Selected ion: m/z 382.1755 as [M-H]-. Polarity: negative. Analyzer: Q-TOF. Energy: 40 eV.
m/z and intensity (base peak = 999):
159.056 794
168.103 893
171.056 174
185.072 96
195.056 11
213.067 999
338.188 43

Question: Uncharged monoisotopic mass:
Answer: 383.1845
Question: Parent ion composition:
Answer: C21H24N3O4-
Question: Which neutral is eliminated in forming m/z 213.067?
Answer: C9H15NO2
Question: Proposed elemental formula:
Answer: C21H25N3O4
Question: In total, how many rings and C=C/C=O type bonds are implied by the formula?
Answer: 11
Question: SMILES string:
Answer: O=C(O)C1CC2CCCCC2N1C(=O)CCCc1nc2ccccc2c(=O)[nH]1
Question: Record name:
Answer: 1-[4-(4-oxo-3,4-dihydroquinazolin-2-yl)butanoyl]-octahydro-1H-indole-2-carboxylic acid
